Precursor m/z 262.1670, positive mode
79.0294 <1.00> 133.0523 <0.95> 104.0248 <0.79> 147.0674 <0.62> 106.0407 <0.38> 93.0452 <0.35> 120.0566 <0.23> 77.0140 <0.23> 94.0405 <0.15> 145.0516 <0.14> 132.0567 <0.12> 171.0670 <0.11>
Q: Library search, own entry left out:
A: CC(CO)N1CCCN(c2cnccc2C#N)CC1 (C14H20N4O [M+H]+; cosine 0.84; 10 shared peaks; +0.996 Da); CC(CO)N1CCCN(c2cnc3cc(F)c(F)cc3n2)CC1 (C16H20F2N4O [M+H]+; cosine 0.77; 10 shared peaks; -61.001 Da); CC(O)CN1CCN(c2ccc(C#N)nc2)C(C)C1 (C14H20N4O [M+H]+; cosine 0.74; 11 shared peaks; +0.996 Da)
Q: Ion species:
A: [M+H]+
Q: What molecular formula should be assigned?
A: C13H19N5O
Q: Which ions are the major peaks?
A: 147.0674 C7H7N4+; 133.0523 C6H5N4+; 106.0407 C5H4N3+; 104.0248 C5H2N3+; 79.0294 C4H3N2+
Q: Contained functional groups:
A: methoxy; tertiary amine; nitrile
Q: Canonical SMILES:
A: COCCN1CCCN(c2nccnc2C#N)CC1
Q: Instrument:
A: Bruker timsTOF Pro 2
Q: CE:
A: 60 eV
Q: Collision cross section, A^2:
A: 155.4
